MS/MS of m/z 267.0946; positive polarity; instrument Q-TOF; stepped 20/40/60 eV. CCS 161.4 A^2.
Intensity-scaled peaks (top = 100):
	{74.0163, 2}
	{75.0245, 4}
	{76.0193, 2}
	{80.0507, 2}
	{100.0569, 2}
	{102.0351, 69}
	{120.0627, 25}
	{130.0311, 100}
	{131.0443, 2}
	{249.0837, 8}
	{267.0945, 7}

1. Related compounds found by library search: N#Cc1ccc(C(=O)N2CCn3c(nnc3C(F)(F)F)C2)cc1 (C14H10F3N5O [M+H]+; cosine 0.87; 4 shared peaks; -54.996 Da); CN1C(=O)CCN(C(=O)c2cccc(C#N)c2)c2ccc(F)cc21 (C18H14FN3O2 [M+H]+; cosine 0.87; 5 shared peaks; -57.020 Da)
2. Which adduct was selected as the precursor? [M+H]+
3. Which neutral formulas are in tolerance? C5H14ClF3N6O (+1.3 ppm), C13H12F2N2O2 (+2.4 ppm), C18H15Cl (+4.1 ppm), C9H19N2O3PS (+7.2 ppm), C7H15ClN6O3 (-7.9 ppm); 24 CHNOPSFCl formulas within 10 ppm
4. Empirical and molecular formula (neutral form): C13H12F2N2O2
5. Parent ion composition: C13H13F2N2O2+
6. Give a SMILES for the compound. N#Cc1ccc(C(=O)N2CC(F)(F)CC2CO)cc1
7. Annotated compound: 4-[4,4-difluoro-2-(hydroxymethyl)pyrrolidine-1-carbonyl]benzonitrile
